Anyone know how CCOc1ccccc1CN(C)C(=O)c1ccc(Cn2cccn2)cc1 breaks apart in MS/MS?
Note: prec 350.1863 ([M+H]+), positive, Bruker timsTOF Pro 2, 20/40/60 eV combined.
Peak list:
77.0388 (61), 79.0546 (43), 91.0545 (638), 107.0495 (131), 107.0858 (97), 119.0495 (70), 121.0288 (51), 135.0809 (999), 149.0601 (61), 157.0765 (40), 185.0714 (146), 350.1861 (36)
CCS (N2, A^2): 190.0
